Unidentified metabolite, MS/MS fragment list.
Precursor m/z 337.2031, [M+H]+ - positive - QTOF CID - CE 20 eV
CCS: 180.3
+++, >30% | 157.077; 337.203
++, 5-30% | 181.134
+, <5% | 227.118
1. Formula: C20H24N4O
2. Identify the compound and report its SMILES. Cc1nn(C)c(C)c1C1OCCC1CNc1ccnc2ccccc12
